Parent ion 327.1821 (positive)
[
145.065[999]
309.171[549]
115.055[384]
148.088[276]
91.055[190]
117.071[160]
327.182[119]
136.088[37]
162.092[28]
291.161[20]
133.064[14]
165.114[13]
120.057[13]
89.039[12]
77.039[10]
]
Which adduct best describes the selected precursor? [M+H]+
How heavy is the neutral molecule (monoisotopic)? 326.1743
Which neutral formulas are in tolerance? C18H22N4O2 (+1.7 ppm), C14H27FO7 (+2.3 ppm), C18H30OS2 (+3.1 ppm), C13H28FN2O4P (-6.9 ppm); 34 CHNOPSFCl formulas within 10 ppm
State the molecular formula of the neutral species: C18H22N4O2
Which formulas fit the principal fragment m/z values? 309.171 C18H21N4O+, 145.065 C10H9O+, 115.055 C9H7+
Which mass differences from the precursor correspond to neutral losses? H2O (water) to 309.171
Top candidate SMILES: O=C(NCC1CC(c2nnc[nH]2)CC1O)c1cccc(C2CC2)c1
Instrument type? Bruker timsTOF Pro 2
CE: stepped 20/40/60 eV
CCS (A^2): 186.1
